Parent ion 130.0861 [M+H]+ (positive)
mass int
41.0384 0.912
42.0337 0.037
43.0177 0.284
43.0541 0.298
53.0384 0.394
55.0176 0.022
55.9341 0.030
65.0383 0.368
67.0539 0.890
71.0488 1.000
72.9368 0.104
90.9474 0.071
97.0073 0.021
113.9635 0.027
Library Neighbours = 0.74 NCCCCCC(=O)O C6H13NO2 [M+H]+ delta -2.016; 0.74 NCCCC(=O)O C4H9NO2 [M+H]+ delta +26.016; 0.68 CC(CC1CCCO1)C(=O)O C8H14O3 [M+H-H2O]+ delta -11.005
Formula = C6H11NO2
Rdbe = 2
Class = Amino acids, peptides, and analogues
Smiles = C(=O)(O)CCC(N)C=C
Name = vigabatrin
Instrument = Orbitrap ID-X
Collision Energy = 60% (normalized)
